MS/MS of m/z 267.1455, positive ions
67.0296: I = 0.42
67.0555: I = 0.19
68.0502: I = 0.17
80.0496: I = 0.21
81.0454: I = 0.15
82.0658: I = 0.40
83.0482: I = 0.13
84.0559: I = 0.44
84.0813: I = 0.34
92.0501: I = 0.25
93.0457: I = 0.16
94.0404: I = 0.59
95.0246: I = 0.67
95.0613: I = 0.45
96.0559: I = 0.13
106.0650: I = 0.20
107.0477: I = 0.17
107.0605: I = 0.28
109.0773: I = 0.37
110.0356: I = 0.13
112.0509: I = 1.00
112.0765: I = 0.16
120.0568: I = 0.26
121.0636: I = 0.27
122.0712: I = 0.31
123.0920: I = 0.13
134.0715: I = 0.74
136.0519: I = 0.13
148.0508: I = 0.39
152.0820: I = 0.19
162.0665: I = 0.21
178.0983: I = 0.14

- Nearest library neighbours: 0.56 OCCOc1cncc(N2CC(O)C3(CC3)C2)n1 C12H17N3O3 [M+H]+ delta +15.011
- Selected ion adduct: [M+H]+
- Which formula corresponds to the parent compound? C12H18N4O3
- Formula, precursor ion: C12H19N4O3+
- Note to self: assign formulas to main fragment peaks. 134.0715 C7H8N3+, 112.0509 C4H6N3O+, 95.0613 C5H7N2+, 95.0246 C4H3N2O+, 94.0404 C4H4N3+, 84.0559 C3H6N3+, 82.0658 C5H8N+, 67.0296 C3H3N2+
- Determine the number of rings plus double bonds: 6
- Which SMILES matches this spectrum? CC1NC(=O)CCC1Nc1cncc(OCCO)n1
- MS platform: Bruker timsTOF Pro 2
- CE: 60 eV
- CCS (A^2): 156.6
